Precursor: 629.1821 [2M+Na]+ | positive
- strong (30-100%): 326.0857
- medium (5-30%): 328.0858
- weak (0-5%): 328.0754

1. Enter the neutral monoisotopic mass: 303.0963
2. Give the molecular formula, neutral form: C13H21NO3S2
3. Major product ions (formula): 326.0857 C13H21NNaO3S2+
4. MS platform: Bruker timsTOF Pro 2
5. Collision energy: stepped 20/40/60 eV
6. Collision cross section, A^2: 245.8
